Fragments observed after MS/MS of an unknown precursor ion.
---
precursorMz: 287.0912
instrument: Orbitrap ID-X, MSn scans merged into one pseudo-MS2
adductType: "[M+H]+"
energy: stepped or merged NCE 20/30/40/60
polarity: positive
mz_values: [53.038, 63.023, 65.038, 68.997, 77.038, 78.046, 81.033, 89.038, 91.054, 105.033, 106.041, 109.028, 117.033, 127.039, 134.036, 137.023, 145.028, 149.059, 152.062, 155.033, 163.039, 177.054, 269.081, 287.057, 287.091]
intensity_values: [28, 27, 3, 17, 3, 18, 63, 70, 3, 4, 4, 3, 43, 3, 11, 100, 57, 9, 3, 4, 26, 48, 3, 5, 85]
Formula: C16H14O5
Name: Homobutein
Smiles: COc1cc(C=CC(=O)c2ccc(O)cc2O)ccc1O
